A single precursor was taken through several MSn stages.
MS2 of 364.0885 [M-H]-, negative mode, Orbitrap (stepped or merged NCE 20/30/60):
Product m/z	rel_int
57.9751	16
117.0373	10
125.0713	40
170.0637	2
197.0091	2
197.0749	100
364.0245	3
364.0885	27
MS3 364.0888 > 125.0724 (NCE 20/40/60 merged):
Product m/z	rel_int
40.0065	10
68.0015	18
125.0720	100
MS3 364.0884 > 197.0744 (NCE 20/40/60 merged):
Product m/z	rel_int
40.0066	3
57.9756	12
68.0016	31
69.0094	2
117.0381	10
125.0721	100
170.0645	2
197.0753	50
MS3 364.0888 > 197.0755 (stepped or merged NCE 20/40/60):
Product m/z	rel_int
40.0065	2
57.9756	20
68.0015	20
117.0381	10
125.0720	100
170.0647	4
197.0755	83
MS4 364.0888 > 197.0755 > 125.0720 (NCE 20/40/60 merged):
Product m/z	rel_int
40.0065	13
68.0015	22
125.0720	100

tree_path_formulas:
C17H19ClN3O2S- -(C8H6ClNO)-> C9H13N2OS-
Q: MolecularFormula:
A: C17H20ClN3O2S
Q: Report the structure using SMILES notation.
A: Cc1ccc(NC(=O)Cc2csc(NC(=O)C(C)(C)C)n2)cc1Cl
